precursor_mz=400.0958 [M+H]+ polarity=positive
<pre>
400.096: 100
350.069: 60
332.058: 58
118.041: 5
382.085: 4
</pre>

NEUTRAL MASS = 399.0889
FORMULA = C19H17N3O5S
PRECURSOR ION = C19H18N3O5S+
SMILES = CS(=O)(=O)c1cc(NC(=O)c2ccc(Cn3cccn3)cc2)cc(C(=O)O)c1
INSTRUMENT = Orbitrap ID-X
COLLISION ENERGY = NCE 20%
